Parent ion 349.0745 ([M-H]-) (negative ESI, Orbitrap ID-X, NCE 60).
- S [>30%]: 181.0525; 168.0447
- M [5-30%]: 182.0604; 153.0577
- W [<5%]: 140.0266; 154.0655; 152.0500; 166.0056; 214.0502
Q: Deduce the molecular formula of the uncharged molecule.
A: C20H15ClN2O2
Q: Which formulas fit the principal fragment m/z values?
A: 182.0604 C12H8NO-, 168.0447 C11H6NO-, 154.0655 C11H8N-, 153.0577 C11H7N-, 140.0266 C7H7ClN-
Q: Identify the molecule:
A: N-(4-chloro-2-methylphenyl)-2-(2-oxobenzo[cd]indol-1(2H)-yl)acetamide
Q: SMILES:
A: C(=O)(CN1C(=O)c2cccc3cccc1c23)Nc1ccc(Cl)cc1C
